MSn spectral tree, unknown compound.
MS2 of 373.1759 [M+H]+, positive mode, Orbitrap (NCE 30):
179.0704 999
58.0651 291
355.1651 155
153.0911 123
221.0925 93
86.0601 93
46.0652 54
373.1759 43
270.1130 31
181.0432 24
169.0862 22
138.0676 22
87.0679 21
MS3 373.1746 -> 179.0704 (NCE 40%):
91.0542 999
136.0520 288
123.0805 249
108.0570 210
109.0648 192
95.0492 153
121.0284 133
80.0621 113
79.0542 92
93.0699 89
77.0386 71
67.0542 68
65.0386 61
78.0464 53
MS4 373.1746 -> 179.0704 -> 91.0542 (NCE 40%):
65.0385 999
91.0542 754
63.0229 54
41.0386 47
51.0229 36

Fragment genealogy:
C20H25N2O5+ -(C10H14N2O2)-> C10H11O3+ -(C3H4O3)-> C7H7+
- Candidate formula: C20H24N2O5
- Structural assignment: COc1cc(C(=O)Nc2cccc(OCC(=O)N(C)C)c2)cc(OC)c1C
